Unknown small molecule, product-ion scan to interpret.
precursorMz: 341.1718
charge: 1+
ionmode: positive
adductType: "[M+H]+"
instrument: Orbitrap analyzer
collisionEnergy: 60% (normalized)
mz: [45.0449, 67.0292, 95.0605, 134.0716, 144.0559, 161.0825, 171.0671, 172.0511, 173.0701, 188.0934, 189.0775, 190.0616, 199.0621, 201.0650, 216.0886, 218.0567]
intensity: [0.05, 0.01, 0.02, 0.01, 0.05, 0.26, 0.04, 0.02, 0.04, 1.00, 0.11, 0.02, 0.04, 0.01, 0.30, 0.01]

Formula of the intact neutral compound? C17H20N6O2. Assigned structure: C1CCC2(CC1)NC(=O)c1c(C)cc(Nc3cc(N)ncn3)c(=O)n12. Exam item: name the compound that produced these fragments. Tomivosertib.
